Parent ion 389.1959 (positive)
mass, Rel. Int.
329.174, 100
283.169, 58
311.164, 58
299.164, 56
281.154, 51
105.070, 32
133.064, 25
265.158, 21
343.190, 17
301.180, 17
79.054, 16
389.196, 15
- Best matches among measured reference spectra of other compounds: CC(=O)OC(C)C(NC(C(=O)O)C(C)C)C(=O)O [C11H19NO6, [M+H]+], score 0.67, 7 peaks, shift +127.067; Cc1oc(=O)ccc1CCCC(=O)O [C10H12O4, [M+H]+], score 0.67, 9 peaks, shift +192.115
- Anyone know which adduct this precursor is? [M+H-H2O]+
- Proposed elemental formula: C22H30O7
- Looking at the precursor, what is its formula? C22H29O6+
- Molecule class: Lipids and lipid-like molecules / Prenol lipids
- Record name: Lasiokaurin
- Connectivity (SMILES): C=C1C(=O)C23C(O)C1CCC2C12COC3(O)C(O)C1C(C)(C)CCC2OC(C)=O
- Which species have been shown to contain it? Isodon longitubus, Isodon rugosus, Isodon rubescens, Isodon serra and others
- Which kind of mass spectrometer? Orbitrap ID-X
- Energy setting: stepped or merged NCE 15/20/60
